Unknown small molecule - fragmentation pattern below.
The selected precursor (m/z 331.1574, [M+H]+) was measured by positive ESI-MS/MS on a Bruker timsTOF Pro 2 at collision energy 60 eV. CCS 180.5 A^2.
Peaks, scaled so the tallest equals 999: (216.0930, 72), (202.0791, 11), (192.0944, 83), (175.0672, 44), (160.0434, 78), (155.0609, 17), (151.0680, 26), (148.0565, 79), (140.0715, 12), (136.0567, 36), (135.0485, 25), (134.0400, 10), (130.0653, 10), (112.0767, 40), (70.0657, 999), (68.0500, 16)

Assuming [M+H]+, what neutral mass results? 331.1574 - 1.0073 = 330.1501 Da.
Taking C17H19FN4O2 from the 50 candidates at 10 ppm (+2.8 ppm error, RDBE 10).
Major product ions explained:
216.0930 C12H11FN3+, loss of C5H9NO2
192.0944 C10H11FN3+, loss of C7H9NO2
175.0672 C10H8FN2+, loss of C7H12N2O2
160.0434 C9H5FN2+, loss of C8H15N2O2
112.0767 C6H10NO+, loss of C11H10FN3O
70.0657 C4H8N+, loss of C13H12FN3O2; pyrrolinium (proline/pyrrolidine immonium)
Result: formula C17H19FN4O2, SMILES CC(=O)N1CCCC1C(=O)Nc1cc(C)n(-c2cccc(F)c2)n1
Exact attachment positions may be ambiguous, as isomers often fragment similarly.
